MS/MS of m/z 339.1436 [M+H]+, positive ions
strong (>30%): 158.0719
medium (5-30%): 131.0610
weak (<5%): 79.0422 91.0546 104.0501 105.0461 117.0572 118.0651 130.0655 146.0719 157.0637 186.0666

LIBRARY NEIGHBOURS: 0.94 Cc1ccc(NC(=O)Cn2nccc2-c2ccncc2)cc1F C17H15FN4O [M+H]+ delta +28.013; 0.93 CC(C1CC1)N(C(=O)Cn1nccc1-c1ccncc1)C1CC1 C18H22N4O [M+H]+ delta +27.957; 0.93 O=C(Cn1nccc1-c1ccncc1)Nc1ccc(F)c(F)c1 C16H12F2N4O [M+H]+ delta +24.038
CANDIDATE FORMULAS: C16H17F3N4O (+2.6 ppm), C12H22F4O6 (+3.2 ppm), C18H18N4O3 (-4.6 ppm), C12H24FN4O2PS (+6.4 ppm); 56 CHNOPSFCl formulas within 10 ppm
FORMULA: C16H17F3N4O
RDBE: 9
SMILES: O=C(Cn1nccc1-c1ccncc1)N1CCCC(C(F)(F)F)C1
NAME: 2-[5-(pyridin-4-yl)-1H-pyrazol-1-yl]-1-[3-(trifluoromethyl)piperidin-1-yl]ethan-1-one
INSTRUMENT: Bruker timsTOF Pro 2
COLLISION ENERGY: 60 eV
CCS: 182.9
